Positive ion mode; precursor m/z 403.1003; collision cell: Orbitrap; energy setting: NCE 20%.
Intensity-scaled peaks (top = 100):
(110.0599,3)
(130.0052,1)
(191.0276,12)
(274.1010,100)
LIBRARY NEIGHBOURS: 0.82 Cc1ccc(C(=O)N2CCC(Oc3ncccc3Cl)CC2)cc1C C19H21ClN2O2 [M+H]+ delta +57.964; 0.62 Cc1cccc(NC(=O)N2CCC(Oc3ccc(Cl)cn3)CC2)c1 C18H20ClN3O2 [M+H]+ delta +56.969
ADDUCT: [M+H]+
CANDIDATE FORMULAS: C13H20F6O5S (-1.3 ppm), C16H14N6O7 (+1.6 ppm), C19H19ClN4O2S (+3.2 ppm); 112 CHNOPSFCl formulas within 5 ppm
FORMULA: C19H19ClN4O2S
FRAGMENTS: 274.1010 C14H16N3OS+; 191.0276 C9H7N2OS+
SMILES: Cn1nc(-c2cccs2)cc1C(=O)N1CCCC(Oc2ccncc2Cl)C1
